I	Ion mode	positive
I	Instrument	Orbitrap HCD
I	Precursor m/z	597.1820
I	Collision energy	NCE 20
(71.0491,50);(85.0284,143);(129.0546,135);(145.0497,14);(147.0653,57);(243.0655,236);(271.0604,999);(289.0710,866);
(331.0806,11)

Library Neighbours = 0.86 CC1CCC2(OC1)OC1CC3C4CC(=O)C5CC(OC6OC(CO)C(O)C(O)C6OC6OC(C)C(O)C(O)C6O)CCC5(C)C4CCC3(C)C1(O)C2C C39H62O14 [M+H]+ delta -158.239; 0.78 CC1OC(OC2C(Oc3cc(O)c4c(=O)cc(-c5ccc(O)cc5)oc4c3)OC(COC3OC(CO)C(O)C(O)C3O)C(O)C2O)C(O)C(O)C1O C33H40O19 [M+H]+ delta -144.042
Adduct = [M+H]+
Neutral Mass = 596.1741
Candidate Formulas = C27H32O15 (+1.0 ppm), C19H27F3N10O7S (+1.7 ppm), C26H33ClF4N2O5S (+2.1 ppm); 431 CHNOPSFCl formulas within 5 ppm
Formula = C27H32O15
Fragments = 289.0710 C15H13O6+; 271.0604 C15H11O5+; 243.0655 C14H11O4+; 147.0653 C6H11O4+; 129.0546 C6H9O3+; 85.0284 C4H5O2+; 71.0491 C4H7O+
Class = Phenylpropanoids and polyketides > Flavonoids > Flavonoid glycosides
Smiles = OC1C(O)C(COC2OC(C)C(O)C(O)C2O)OC(Oc2cc(O)cc3c2C(=O)C(O)(Cc2ccc(O)cc2)O3)C1O
